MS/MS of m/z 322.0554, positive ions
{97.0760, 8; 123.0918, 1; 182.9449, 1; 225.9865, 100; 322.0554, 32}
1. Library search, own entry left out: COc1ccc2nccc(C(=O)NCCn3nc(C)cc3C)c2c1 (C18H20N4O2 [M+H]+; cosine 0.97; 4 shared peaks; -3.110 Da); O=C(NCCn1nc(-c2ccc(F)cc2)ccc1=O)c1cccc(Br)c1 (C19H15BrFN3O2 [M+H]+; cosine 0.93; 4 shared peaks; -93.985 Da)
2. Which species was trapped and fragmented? [M+H]+
3. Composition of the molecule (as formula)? C14H16BrN3O
4. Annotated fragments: 225.9865 C9H9BrNO+; 97.0760 C5H9N2+
5. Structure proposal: Cc1cc(C)n(CCNC(=O)c2cccc(Br)c2)n1
6. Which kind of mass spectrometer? Orbitrap ID-X
7. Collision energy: 20% (normalized)
